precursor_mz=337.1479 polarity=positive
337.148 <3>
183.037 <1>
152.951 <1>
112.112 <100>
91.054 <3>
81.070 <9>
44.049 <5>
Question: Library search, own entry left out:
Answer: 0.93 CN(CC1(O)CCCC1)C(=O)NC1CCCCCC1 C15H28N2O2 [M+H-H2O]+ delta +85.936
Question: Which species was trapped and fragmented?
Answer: [M+H-H2O]+
Question: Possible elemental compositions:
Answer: C18H24ClFN2O2 (+0.4 ppm), C17H24FN2O3P (+0.9 ppm), C20H28Cl2O (-1.5 ppm), C18H26O5S (+3.1 ppm); 33 CHNOPSFCl formulas within 5 ppm
Question: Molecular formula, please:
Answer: C18H24ClFN2O2
Question: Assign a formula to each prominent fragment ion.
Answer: 112.112 C7H14N+, 81.070 C6H9+, 44.049 C2H6N+
Question: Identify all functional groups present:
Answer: alcohol, urea, benzene ring, aryl fluoride, aryl chloride
Question: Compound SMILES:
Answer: C1CCC(O)(CN(C)C(=O)NC2CC(c3ccc(F)c(Cl)c3)C2)C1
Question: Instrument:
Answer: Orbitrap ID-X
Question: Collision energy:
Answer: 30% (normalized)
